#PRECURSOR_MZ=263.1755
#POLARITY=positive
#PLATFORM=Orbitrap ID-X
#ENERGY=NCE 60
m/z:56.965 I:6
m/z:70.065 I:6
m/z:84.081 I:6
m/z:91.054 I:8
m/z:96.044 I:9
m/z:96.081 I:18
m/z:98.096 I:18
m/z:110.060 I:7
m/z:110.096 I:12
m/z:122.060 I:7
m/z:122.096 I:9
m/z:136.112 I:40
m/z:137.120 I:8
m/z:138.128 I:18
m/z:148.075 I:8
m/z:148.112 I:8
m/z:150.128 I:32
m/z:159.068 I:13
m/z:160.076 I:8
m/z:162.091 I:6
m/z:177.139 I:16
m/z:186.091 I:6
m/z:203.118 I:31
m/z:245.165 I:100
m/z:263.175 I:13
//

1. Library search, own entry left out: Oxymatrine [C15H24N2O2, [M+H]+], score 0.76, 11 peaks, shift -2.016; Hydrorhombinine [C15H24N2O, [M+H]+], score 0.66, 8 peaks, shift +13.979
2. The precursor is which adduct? [M+H]+
3. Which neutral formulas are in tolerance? C15H22N2O2 (+0.4 ppm), C8H22N8S (-2.3 ppm), C10H23ClN6 (+3.6 ppm), C12H23FN2O3 (-4.0 ppm)
4. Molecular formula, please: C15H22N2O2
5. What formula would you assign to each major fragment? 245.165 C15H21N2O+; 150.128 C10H16N+; 136.112 C9H14N+
6. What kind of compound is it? Alkaloids and derivatives > Lupin alkaloids > Matrine alkaloids
7. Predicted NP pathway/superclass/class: Alkaloids > Lysine alkaloids > Quinolizidine alkaloids
8. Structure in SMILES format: O=C1C=CCC2C3CCC[N+]4([O-])CCCC(CN12)C34
9. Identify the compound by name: Oxysophocarpine
